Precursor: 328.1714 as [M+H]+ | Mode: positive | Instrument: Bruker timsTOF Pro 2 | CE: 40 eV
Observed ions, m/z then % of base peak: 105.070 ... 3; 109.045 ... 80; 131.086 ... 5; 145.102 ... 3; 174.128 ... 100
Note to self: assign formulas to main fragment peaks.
174.128 C12H16N+, 131.086 C10H11+, 109.045 C7H6F+, 105.070 C8H9+
m/z 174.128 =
C12H16N+
Indicative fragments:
109.045 = fluorobenzyl
Molecular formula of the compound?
C20H22FNO2
Double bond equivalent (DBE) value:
10
Groups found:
amide; alcohol; benzene ring; piperidine; aryl fluoride
Identity:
2-(2-fluorophenyl)-1-{4-[2-(hydroxymethyl)phenyl]piperidin-1-yl}ethan-1-one
Identify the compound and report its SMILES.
O=C(Cc1ccccc1F)N1CCC(c2ccccc2CO)CC1
